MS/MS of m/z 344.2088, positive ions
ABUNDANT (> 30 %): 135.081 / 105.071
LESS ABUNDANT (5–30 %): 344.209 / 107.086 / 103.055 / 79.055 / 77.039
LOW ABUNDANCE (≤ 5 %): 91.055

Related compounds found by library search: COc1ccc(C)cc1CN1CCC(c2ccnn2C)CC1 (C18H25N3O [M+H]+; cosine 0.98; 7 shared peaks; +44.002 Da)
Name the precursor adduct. [M+H]+
Give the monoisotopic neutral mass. 343.2008
Candidate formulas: C18H25N5O2 (+2.0 ppm), C17H30ClN3O2 (-3.3 ppm), C13H31FN3O4P (-6.1 ppm), C11H30FN7S2 (+7.9 ppm), C11H30N5O5P (+8.9 ppm); 29 CHNOPSFCl formulas within 10 ppm
Provide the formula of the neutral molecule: C18H25N5O2
Fragment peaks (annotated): 135.081 C9H11O+, 105.071 C8H9+, 103.055 C8H7+, 79.055 C6H7+, 77.039 C6H5+
Name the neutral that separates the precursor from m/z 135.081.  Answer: C9H15N5O
Any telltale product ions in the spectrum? 77.039 = phenyl
What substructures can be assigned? amide, methoxy, tertiary amine, benzene ring, piperazine
Propose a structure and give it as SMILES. COc1ccc(C)cc1CN1CCN(C(=O)CCn2cncn2)CC1
Instrument: Bruker timsTOF Pro 2
Collision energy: 20/40/60 eV combined
CCS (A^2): 180.4
